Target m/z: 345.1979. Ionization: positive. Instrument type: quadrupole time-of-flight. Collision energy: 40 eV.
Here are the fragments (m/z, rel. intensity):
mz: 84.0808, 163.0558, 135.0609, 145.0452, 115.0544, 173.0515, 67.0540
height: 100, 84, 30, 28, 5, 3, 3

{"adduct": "[M+H]+", "formula": "C20H25FN2O2", "smiles": "C1CCCC1(NC(=O)C1CC1c1cccc(F)c1)C(=O)NCC1CC1"}
